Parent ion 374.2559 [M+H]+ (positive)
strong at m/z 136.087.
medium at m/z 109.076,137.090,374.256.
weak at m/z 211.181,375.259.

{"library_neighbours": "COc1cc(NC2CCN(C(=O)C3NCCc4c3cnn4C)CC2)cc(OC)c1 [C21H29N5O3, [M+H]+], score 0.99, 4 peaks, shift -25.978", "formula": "C20H31N5O2", "fragments": "211.181 C12H23N2O+, 136.087 C7H10N3+, 109.076 C6H9N2+", "name": "2-cyclopentyl-N-(1-{1-methyl-1H,4H,5H,6H,7H-pyrazolo[4,3-c]pyridine-4-carbonyl}piperidin-4-yl)acetamide", "smiles": "N1(C(=O)C2NCCc3c2cnn3C)CCC(NC(=O)CC2CCCC2)CC1", "instrument": "Bruker timsTOF Pro 2", "collision_energy": "stepped 20/40/60 eV", "ccs": "194.4"}
